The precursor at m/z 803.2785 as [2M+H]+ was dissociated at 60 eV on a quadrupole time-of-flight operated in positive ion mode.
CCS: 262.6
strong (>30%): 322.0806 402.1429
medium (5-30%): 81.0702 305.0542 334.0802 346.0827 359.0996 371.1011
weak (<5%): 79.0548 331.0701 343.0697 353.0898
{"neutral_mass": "401.1351", "formula": "C21H18F3N3O2", "precursor_ion": "C42H37F6N6O4+", "fragments": "402.1429 C21H19F3N3O2+, 334.0802 C16H11F3N3O2+, 81.0702 C6H9+, 79.0548 C6H7+", "groups": "amide, benzene ring, pyridine, pyrrolidine, trifluoromethyl", "smiles": "Cc1noc2nc(-c3cccc(C(F)(F)F)c3)cc(C(=O)N3CC4CC3(C)C4)c12"}
